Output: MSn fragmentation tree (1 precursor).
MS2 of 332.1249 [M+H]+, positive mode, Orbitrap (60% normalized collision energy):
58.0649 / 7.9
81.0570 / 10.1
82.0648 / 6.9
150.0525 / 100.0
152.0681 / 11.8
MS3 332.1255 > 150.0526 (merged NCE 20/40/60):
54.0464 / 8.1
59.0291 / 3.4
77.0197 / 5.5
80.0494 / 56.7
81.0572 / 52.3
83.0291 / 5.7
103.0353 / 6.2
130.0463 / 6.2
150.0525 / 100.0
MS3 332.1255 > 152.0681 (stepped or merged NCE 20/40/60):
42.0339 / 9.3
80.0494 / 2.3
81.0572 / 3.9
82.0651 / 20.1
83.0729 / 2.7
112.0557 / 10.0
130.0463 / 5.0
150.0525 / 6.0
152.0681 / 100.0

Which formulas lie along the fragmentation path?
C11H21F3N3O3S+ -(C5H14N2O3S)-> C6H7F3N+
C11H21F3N3O3S+ -(C5H12N2O3S)-> C6H9F3N+
Question: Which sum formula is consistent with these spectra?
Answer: C11H20F3N3O3S
Question: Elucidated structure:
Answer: C(C(=O)NCC)N1CC(C(F)(F)F)C(S(=O)(=O)N(C)C)C1
